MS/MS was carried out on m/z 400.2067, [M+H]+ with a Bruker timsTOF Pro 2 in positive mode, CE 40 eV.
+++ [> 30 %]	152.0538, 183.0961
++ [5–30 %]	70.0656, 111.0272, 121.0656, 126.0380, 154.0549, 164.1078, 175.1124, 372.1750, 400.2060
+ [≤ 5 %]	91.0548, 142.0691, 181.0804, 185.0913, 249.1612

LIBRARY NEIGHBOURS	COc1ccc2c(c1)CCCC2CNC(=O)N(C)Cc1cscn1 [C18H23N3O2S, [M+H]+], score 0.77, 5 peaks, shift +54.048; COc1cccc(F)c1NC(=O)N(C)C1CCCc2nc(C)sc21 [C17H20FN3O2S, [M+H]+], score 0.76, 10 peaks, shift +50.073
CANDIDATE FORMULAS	C16H35Cl2N5S (+1.0 ppm), C22H29N3O2S (+3.4 ppm), C18H33Cl2F2N3 (-6.4 ppm); 76 CHNOPSFCl formulas within 10 ppm
FORMULA	C22H29N3O2S
FRAGMENTS	372.1750 C20H26N3O2S+, 183.0961 C9H15N2S+, 152.0538 C8H10NS+, 121.0656 C8H9O+, 111.0272 C6H7S+
NEUTRAL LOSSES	C2H4 (ethylene) to 372.1750
SMILES	COc1ccccc1C1(CNC(=O)N(C)C2CCCc3nc(C)sc32)CCC1
